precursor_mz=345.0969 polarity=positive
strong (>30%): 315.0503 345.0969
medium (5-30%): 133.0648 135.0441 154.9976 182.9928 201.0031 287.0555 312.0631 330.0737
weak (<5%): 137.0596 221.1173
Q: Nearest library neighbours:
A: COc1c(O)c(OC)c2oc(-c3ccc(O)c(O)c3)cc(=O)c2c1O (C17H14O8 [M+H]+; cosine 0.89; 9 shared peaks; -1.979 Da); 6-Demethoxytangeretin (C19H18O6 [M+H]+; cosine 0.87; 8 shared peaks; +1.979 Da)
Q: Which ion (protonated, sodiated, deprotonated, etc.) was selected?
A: [M+H]+
Q: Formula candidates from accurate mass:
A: C18H16O7 (+0.1 ppm), C9H18FN4O7P (-0.3 ppm), C10H18ClFN4O6 (-0.8 ppm); 49 CHNOPSFCl formulas within 5 ppm
Q: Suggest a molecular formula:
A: C18H16O7
Q: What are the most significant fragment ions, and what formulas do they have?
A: 315.0503 C16H11O7+; 312.0631 C17H12O6+; 287.0555 C15H11O6+
Q: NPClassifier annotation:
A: Shikimates and Phenylpropanoids > Flavonoids
Q: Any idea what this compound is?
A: Nevadensin
Q: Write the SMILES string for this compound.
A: COc1ccc(-c2cc(=O)c3c(O)c(OC)c(O)c(OC)c3o2)cc1
Q: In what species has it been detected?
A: Mentha x piperita, Limnophila geoffrayi and 28 more
Q: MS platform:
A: Orbitrap ID-X
Q: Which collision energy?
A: stepped or merged NCE 20/45/60
